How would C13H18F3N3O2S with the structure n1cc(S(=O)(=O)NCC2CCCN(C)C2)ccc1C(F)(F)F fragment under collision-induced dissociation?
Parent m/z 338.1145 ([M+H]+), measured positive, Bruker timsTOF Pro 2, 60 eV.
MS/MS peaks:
146.0221 100
96.0813 64
110.0973 26
84.0810 18
98.0970 18
82.0654 16
70.0657 14
126.0162 12
128.0314 12
96.0247 10
81.0577 6
80.0500 5
94.0663 5
101.0216 3
79.0551 3
95.0726 3
